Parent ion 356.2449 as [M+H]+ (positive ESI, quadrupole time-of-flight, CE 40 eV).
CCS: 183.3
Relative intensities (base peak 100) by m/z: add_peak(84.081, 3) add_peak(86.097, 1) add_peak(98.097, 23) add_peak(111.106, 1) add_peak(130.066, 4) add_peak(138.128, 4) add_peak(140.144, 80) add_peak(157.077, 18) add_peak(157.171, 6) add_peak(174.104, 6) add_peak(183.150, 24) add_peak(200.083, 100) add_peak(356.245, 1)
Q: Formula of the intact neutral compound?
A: C20H29N5O
Q: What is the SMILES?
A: CCCCN1CCC(NC(=O)NCc2ccccc2-n2ccnc2)CC1
